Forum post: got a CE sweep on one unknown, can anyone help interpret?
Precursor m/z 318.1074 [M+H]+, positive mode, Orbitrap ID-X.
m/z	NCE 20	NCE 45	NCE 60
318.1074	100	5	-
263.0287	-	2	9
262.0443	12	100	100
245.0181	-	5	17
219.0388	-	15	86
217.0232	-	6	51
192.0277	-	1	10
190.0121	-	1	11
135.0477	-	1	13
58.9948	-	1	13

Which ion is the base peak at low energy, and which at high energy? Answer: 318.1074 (C16H17FN3OS+) and 262.0443 (C12H9FN3OS+), respectively.
- Assigned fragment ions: 262.0443 C12H9FN3OS+, 245.0181 C12H6FN2OS+, 219.0388 C11H8FN2S+, 217.0232 C11H6FN2S+
- Elemental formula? C16H16FN3OS
- Any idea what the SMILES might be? CC(C)(C)NC(=O)c1csc2nc(-c3ccc(F)cc3)cn12
